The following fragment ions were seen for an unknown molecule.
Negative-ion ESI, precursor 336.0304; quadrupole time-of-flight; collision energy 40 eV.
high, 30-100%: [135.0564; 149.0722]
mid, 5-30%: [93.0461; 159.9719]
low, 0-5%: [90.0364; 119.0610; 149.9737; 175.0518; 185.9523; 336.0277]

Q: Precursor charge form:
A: [M-H]-
Q: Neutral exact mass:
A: 337.0385
Q: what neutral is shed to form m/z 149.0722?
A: C7H3Cl2NO
Q: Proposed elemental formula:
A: C15H13Cl2N3O2
Q: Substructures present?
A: amide, benzene ring, pyrimidine, aryl chloride
Q: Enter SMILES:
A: O=C(Cn1cnc2c(c1=O)CCC2)Nc1ccc(Cl)c(Cl)c1
